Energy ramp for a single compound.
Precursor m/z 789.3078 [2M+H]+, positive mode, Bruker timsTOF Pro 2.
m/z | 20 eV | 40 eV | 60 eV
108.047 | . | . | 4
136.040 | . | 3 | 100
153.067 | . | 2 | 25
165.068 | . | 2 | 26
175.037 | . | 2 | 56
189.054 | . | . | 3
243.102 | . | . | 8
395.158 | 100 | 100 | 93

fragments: 175.037 C8H6F3O+
formula: C20H21F3N2O3
smiles: CC1(Cc2ccc(OC(F)(F)F)cc2)CCCN1C(=O)c1ncoc1C1CC1
